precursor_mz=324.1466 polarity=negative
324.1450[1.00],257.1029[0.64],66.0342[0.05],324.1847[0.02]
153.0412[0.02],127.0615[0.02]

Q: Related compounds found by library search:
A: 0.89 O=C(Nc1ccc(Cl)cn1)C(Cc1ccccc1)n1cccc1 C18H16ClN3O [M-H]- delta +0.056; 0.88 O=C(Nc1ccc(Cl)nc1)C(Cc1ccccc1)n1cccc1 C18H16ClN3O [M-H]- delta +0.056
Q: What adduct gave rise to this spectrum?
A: [M-H]-
Q: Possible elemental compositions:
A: C17H19N5O2 (0.0 ppm), C9H20F5N5O2 (+0.5 ppm), C13H24FNO7 (+0.6 ppm), C9H23N7O4S (+2.0 ppm), C14H28FNO2S2 (-2.1 ppm); 15 CHNOPSFCl formulas within 5 ppm
Q: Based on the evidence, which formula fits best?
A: C17H19N5O2
Q: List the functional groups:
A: amide, methoxy, benzene ring
Q: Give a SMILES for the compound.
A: COCc1nc(NC(=O)CC(c2ccccc2)n2cccc2)n[nH]1
Q: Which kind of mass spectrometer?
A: Orbitrap ID-X
Q: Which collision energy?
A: NCE 20
